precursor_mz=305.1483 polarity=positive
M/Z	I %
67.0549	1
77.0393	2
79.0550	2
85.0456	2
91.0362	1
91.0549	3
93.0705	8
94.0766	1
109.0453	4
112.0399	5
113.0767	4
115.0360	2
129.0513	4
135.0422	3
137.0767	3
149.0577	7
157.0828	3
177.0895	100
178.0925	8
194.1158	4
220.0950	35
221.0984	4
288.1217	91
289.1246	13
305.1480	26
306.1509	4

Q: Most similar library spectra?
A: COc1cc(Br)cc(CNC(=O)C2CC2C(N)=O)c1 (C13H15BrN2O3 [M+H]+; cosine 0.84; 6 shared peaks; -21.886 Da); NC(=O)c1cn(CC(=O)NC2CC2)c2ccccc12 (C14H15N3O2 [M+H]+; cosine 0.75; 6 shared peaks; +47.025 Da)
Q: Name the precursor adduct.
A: [M+H]+
Q: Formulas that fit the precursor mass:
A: C10H21N6O3P (-0.8 ppm), C9H17FN8O3 (+0.9 ppm), C15H23F2O2P (+2.1 ppm), C14H19F3N2O2 (+3.8 ppm), C11H20N4O6 (+9.0 ppm); 31 CHNOPSFCl formulas within 10 ppm
Q: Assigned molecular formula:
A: C14H19F3N2O2
Q: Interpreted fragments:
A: 288.1217 C14H17F3NO2+; 220.0950 C10H13F3NO+; 194.1158 C9H15F3N+; 177.0895 C9H12F3+; 149.0577 C7H8F3+; 129.0513 C7H7F2+; 112.0399 C5H6NO2+
Q: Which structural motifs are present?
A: amide; piperidine; pyrrolidine; trifluoromethyl
Q: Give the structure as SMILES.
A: NC(=O)C1(C(=O)N2C3CCC2CC(CC(F)(F)F)C3)CC1
Q: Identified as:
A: 1-[3-(2,2,2-trifluoroethyl)-8-azabicyclo[3.2.1]octane-8-carbonyl]cyclopropane-1-carboxamide
Q: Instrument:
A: Bruker timsTOF Pro 2
Q: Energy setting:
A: 20/40/60 eV combined
Q: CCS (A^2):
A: 165.3
